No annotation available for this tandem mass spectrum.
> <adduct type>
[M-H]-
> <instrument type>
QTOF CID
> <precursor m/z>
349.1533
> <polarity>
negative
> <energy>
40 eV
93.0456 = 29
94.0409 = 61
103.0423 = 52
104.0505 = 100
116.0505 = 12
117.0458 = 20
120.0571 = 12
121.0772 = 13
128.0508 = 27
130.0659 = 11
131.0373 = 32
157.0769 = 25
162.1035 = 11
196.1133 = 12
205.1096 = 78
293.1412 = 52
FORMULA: C17H18N8O
SMILES: O=C(Nc1ccc(-c2nnn[nH]2)cc1)C1CCN(c2cnccn2)CC1
